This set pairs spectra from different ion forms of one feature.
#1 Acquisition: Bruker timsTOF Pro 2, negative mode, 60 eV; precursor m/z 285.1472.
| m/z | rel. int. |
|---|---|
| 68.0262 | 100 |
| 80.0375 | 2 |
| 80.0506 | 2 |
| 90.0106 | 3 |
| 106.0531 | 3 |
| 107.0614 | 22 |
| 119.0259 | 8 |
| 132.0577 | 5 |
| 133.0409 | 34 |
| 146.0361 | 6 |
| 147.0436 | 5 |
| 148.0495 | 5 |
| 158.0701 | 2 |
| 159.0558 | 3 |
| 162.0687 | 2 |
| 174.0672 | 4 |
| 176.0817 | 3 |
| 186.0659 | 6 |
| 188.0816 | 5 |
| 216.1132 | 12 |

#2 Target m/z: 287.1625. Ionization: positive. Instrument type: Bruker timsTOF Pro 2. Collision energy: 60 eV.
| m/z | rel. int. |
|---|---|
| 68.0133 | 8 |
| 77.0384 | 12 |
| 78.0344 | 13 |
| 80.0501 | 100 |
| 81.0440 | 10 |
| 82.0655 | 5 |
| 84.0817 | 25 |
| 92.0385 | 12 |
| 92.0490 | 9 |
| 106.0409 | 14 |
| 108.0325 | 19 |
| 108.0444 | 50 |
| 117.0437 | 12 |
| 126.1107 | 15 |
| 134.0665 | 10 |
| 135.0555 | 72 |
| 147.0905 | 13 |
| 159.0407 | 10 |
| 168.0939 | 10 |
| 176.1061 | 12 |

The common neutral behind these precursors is 286.1545 from 285.1472 as [M-H]-; 286.1552 from 287.1625 as [M+H]+.
Question: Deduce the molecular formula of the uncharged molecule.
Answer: C14H18N6O
Question: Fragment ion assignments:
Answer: from the [M-H]- precursor, 216.1132 C12H14N3O-; 133.0409 C7H5N2O-; 119.0259 C6H3N2O-; 107.0614 C6H7N2-; 68.0262 C2H2N3-
Question: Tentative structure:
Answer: O=C(c1c[nH]nc1C1CC1)N1CCCC1Cn1ccnn1
